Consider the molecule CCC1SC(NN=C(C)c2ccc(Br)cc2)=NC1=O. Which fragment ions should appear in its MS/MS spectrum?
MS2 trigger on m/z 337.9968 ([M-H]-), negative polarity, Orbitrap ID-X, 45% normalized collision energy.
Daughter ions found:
        m/z  Intensität   Zuordnung
-----------------------------------
     57.975           3        CNS-
     68.001           7      C2N2O-
     78.918           7         Br-
    235.983         100   C9H7BrN3-
    261.963           2 C10H5BrN3O-
    337.998          11 C13H13BrN3OS-
